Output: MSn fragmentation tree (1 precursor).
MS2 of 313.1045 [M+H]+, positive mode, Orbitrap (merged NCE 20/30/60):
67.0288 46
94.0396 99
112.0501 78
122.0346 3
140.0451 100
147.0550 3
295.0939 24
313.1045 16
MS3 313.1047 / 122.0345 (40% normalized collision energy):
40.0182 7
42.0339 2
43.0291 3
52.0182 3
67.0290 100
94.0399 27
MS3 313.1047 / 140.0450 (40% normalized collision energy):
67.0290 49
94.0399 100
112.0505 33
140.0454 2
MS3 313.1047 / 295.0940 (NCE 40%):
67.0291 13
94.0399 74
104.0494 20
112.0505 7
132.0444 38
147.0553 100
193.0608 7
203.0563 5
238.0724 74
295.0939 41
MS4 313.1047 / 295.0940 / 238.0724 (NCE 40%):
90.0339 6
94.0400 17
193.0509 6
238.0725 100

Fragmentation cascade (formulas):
C14H13N6O3+, minus C9H9N3O2 gives C5H4N3O+
C14H13N6O3+, minus H2O gives C14H11N6O2+, minus C2H3NO gives C12H8N5O+
Question: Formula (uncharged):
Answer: C14H12N6O3
Question: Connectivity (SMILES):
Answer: Nc1nccnc1C(=O)Nc1cccc(N2C(=O)CNC2=O)c1
